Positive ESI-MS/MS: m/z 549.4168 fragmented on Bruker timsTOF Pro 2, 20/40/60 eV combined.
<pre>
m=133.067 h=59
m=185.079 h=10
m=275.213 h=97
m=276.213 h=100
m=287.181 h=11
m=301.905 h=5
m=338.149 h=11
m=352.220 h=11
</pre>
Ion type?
[2M+H]+
Formula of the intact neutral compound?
C17H26N2O
What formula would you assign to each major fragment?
275.213 C17H27N2O+; 133.067 C9H9O+
Which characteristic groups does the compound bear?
amide, primary amine, benzene ring
Proposed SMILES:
CCc1ccccc1C(=O)NCC1CCC(CN)CC1
